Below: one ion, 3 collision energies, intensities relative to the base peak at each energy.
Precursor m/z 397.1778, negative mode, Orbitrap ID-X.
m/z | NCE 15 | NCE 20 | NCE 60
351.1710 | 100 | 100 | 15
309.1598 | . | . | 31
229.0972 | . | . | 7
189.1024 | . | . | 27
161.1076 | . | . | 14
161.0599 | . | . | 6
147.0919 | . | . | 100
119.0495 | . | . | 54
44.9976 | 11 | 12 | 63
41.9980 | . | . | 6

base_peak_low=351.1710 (C21H23N2O3-); base_peak_high=147.0919 (C9H11N2-)
1. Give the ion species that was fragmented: [M+HCOO]-
2. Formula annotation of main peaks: 351.1710 C21H23N2O3-, 309.1598 C19H21N2O2-, 189.1024 C11H13N2O-, 161.1076 C10H13N2-, 147.0919 C9H11N2-, 119.0495 C8H7O-
3. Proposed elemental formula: C21H24N2O3
4. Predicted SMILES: COc1ccc(CCC(=O)Nc2ccc3c(c2)N(C(C)=O)CCC3)cc1
